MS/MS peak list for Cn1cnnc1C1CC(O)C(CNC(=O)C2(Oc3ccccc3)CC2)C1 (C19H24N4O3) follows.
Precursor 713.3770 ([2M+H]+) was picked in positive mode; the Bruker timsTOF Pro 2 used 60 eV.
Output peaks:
tall | 162.103, 339.183, 357.193
medium | 179.129
short | 133.066, 238.123, 311.186, 321.173
CCS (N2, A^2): 259.7
